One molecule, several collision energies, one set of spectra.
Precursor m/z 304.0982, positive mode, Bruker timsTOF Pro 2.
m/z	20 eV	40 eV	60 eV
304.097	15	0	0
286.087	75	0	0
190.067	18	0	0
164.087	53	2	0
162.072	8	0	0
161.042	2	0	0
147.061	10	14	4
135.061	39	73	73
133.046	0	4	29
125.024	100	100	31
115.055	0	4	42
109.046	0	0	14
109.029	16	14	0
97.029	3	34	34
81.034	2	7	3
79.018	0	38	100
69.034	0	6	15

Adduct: [M+H]+
Fragments: 286.087 C16H13FNO3+, 190.067 C11H9FNO+, 164.087 C10H11FN+, 147.061 C10H8F+, 135.061 C9H8F+, 133.046 C9H6F+, 115.055 C9H7+, 109.046 C7H6F+
Formula: C16H14FNO4
Smiles: O=C(O)c1ccc(CNC(=O)C2CCc3cc(F)ccc32)o1
